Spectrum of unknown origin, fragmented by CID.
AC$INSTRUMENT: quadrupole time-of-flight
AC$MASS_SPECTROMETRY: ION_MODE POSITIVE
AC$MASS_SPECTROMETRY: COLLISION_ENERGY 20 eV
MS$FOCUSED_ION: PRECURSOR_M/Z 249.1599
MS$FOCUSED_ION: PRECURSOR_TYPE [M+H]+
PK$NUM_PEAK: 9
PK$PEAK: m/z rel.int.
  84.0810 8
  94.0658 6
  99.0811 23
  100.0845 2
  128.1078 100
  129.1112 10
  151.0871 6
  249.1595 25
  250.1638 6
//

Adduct [M+H]+ -> M = 249.1599 - 1.0073 = 248.1526 Da
7 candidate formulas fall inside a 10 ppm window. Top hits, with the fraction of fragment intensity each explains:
C14H20N2O2 +0.6 ppm, 89%
C7H20N8S -2.2 ppm, 85%
C9H21ClN6 +4.0 ppm, 86%
C7H17FN8O +6.8 ppm, 89%
Rather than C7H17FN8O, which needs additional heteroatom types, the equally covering C14H20N2O2 is selected (+0.6 ppm, RDBE 6).
Subformula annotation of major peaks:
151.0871 C8H11N2O+, loss of C6H10O
128.1078 C7H14NO+, loss of C7H7NO
99.0811 C6H11O+, loss of C8H10N2O
94.0658 C6H8N+, loss of C8H13NO2
84.0810 C5H10N+, loss of C9H11NO2
Substructure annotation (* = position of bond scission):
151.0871 *NCC(=O)Nc1ccccc1
128.1078 *CNC(C)C1CCCO1
99.0811 *C(C)C1CCCO1
94.0658 *Nc1ccccc1
So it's CC(NCC(=O)Nc1ccccc1)C1CCCO1, which fits C14H20N2O2.
